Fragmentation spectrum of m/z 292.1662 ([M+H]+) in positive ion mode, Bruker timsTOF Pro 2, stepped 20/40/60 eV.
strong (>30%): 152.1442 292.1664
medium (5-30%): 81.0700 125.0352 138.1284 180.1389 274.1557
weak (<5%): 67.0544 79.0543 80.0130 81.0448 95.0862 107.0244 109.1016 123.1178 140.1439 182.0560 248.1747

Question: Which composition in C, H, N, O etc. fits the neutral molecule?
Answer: C15H21N3O3
Question: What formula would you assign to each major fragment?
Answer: 274.1557 C15H20N3O2+, 152.1442 C10H18N+, 138.1284 C9H16N+, 125.0352 C5H5N2O2+, 81.0700 C6H9+
Question: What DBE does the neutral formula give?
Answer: 7
Question: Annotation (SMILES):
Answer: O=C(O)c1cnn(CC(=O)N2CC3CCCCCC3C2)c1
Question: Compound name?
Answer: 1-(2-{decahydrocyclohepta[c]pyrrol-2-yl}-2-oxoethyl)-1H-pyrazole-4-carboxylic acid
